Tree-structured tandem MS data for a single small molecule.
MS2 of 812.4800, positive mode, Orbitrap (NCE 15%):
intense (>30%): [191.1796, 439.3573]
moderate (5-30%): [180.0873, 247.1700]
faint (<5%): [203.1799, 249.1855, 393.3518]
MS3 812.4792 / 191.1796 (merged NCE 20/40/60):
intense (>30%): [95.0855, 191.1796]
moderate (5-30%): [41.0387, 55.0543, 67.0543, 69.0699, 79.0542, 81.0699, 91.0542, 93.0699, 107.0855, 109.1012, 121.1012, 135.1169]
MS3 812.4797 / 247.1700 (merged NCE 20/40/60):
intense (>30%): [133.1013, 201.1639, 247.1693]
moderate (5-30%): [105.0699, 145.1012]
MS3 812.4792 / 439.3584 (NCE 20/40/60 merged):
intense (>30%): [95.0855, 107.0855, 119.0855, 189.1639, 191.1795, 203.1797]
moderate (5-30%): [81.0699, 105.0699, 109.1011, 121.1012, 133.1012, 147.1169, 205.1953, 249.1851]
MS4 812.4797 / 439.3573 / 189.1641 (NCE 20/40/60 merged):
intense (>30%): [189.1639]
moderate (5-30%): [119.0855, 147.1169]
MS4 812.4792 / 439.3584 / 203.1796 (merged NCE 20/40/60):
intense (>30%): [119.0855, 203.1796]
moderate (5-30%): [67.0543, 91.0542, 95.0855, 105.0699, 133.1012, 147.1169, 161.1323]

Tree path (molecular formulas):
C42H70NO14+, minus C28H47NO14 gives C14H23+
C42H70NO14+, minus C26H47NO12 gives C16H23O2+
C42H70NO14+, minus C12H23NO12 gives C30H47O2+, minus C16H26O2 gives C14H21+
C42H70NO14+, minus C12H23NO12 gives C30H47O2+, minus C15H24O2 gives C15H23+
- So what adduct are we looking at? [M+NH4]+
- Empirical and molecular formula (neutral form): C42H66O14
- Origin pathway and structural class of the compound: Terpenoids; Triterpenoids
- Give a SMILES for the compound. CC1(C)CCC2(C(=O)OC3OC(CO)C(O)C(O)C3O)CCC3(C)C(=CCC4C5(C)CCC(OC6OC(C(=O)O)C(O)C(O)C6O)C(C)(C)C5CCC43C)C2C1
- What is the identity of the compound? Wedelin
